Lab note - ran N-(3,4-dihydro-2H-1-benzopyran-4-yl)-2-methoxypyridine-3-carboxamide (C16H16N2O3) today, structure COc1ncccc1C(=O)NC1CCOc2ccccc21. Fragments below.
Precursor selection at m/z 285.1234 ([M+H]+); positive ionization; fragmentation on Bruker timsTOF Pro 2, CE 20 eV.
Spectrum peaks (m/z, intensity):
285.124 = 100 <C16H17N2O3+>, 153.067 = 68 <C7H9N2O2+>, 147.081 = 33, 136.040 = 46 <C7H6NO2+>, 133.065 = 40 <C9H9O+>,
122.024 = 6 <C6H4NO2+>, 121.040 = 5 <C6H5N2O+>, 119.087 = 4 <C9H11+>, 105.070 = 3 <C8H9+>
CCS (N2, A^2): 168.2
